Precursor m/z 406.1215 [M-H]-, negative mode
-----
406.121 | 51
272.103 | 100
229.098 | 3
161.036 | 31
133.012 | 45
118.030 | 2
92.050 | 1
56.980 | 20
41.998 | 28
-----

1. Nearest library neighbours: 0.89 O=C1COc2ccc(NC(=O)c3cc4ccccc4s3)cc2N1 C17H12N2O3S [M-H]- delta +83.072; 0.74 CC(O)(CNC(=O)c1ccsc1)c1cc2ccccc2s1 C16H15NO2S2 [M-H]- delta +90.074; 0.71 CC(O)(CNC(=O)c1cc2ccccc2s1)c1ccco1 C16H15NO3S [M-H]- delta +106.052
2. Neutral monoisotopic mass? 407.1304
3. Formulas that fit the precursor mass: C15H15F6N7 (-1.3 ppm), C17H22ClN7OS (-1.8 ppm), C22H21N3O3S (-3.9 ppm), C17H18F5N3O3 (+4.8 ppm); 81 CHNOPSFCl formulas within 5 ppm
4. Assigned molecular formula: C22H21N3O3S
5. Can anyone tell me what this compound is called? ANA-12
6. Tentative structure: O=C(Nc1ccccc1C(=O)NC1CCCCNC1=O)c1cc2ccccc2s1
7. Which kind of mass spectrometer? Orbitrap ID-X, MSn scans merged into one pseudo-MS2
8. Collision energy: stepped or merged NCE 20/30/40/60
